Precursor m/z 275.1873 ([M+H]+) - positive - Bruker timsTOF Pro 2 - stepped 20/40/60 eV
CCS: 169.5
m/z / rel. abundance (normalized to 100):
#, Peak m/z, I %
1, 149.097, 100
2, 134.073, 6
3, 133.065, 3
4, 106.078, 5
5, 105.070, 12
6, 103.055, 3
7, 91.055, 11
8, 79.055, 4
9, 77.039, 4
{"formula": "C15H22N4O", "smiles": "c1(C)cc(CN(C)Cc2cn(C)nn2)cc(C)c1OC", "name": "[(4-methoxy-3,5-dimethylphenyl)methyl](methyl)[(1-methyl-1H-1,2,3-triazol-4-yl)methyl]amine"}
